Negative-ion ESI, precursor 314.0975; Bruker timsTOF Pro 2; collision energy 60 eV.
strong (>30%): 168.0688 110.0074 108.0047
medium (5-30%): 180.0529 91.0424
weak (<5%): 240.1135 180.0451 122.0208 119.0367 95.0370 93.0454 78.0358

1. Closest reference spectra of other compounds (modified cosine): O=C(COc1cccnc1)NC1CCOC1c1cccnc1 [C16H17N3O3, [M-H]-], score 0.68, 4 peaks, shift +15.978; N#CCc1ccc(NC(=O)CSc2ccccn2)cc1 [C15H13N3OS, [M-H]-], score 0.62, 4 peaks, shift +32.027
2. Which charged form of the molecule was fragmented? [M-H]-
3. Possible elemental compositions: C16H17N3O2S (+2.0 ppm), C15H19ClFNO3 (+3.3 ppm), C17H18NO3P (+7.4 ppm), C9H22N3O5PS (+9.5 ppm); 48 CHNOPSFCl formulas within 10 ppm
4. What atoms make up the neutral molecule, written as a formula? C16H17N3O2S
5. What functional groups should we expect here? amide; thioether; benzene ring; pyridine
6. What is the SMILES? CN(C)C(=O)c1ccc(NC(=O)CSc2ccccn2)cc1
7. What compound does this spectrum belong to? N,N-dimethyl-4-[2-(pyridin-2-ylsulfanyl)acetamido]benzamide
